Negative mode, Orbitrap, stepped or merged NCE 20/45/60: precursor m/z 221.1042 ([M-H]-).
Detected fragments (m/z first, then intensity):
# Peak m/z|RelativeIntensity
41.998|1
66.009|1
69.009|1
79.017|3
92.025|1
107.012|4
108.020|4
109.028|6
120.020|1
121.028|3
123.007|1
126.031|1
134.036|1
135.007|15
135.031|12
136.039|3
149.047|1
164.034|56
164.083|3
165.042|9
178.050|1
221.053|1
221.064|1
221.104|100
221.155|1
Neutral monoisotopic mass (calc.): 222.1117
Give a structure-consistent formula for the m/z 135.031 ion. C5H3N4O-
Which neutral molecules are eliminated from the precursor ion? C4H8 (butene) to 165.042
Top-ranked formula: C10H14N4O2
To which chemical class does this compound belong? Imidazopyrimidines / Purines and purine derivatives
Annotated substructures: imidazole, pyrimidine
Structure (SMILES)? CC(C)Cn1c(=O)n(C)c(=O)c2[nH]cnc21
Name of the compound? 3-Isobutyl-1-methylxanthine
